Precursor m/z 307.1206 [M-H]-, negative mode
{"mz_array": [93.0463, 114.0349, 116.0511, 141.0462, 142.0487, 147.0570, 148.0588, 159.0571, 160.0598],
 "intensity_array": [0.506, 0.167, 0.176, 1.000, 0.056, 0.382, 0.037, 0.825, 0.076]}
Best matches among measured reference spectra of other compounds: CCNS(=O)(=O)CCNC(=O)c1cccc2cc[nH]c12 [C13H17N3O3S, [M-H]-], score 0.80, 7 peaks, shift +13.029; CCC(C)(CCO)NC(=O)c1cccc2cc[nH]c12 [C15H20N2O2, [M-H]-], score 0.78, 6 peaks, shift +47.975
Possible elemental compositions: C17H16N4O2 (+1.8 ppm), C15H21N2O3P (-3.6 ppm), C13H24O6S (-4.8 ppm); 36 CHNOPSFCl formulas within 10 ppm
Chemical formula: C17H16N4O2
Composition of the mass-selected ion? C17H15N4O2-
Assign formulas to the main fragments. 159.0571 C9H7N2O-, 147.0570 C8H7N2O-, 141.0462 C9H5N2-, 116.0511 C8H6N-, 93.0463 C5H5N2-
Does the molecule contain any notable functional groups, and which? amide; benzene ring; pyridine; indole
Structure, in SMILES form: N(C(=O)CCNC(=O)c1cccc2cc[nH]c12)c1ccncc1
MS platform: Bruker timsTOF Pro 2
CE: 40 eV
Collision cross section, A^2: 170.5
